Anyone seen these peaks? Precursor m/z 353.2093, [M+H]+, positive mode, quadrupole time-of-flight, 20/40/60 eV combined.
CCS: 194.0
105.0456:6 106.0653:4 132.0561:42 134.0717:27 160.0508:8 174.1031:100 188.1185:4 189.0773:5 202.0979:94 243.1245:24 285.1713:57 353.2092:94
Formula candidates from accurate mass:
C19H24N6O (+2.5 ppm), C19H32N2S2 (+3.8 ppm), C15H30ClFN4O2 (-6.0 ppm), C16H28N6OS (-7.1 ppm), C12H29N6O4P (+9.2 ppm); 35 CHNOPSFCl formulas within 10 ppm
What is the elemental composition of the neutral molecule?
C19H24N6O
MS2 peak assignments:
285.1713 C16H21N4O+; 202.0979 C11H12N3O+; 174.1031 C10H12N3+; 134.0717 C7H8N3+; 132.0561 C7H6N3+
Neutral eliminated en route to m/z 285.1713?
C3H4N2
Groups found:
amide, pyridine, piperidine, imidazole, pyrazole
Candidate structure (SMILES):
Cc1cc(C(=O)N2CCCC(n3ccnc3)C2)c2cnn(C(C)C)c2n1
Give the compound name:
3-(1H-imidazol-1-yl)-1-[6-methyl-1-(propan-2-yl)-1H-pyrazolo[3,4-b]pyridine-4-carbonyl]piperidine
